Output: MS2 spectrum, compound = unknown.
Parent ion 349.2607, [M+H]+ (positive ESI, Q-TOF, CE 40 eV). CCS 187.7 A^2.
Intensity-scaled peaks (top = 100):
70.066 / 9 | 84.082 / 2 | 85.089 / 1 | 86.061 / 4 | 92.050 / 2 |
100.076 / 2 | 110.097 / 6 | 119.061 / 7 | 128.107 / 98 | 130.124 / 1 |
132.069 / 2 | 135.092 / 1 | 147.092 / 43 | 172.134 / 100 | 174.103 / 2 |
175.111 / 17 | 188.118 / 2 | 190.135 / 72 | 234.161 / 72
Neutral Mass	348.2525
Precursor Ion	C19H33N4O2+
Formula	C19H32N4O2
Rdbe	6
Smiles	Cc1ccncc1N1CCN(CC(O)CN2CC(C)OC(C)C2)CC1
